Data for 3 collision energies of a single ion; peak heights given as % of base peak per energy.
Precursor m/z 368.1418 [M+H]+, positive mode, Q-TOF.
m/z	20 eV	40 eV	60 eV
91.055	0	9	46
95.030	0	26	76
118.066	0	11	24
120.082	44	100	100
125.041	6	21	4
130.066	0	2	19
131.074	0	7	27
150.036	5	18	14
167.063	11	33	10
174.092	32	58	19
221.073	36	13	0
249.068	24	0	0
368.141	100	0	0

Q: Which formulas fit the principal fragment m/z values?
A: 249.068 C12H10FN2O3+; 221.073 C11H10FN2O2+; 167.063 C8H8FN2O+; 125.041 C7H6FO+; 95.030 C6H4F+
Q: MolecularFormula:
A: C20H18FN3O3
Q: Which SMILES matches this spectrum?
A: Cc1ccc(N2CC(c3nc(COc4cccc(F)c4)no3)CC2=O)cc1
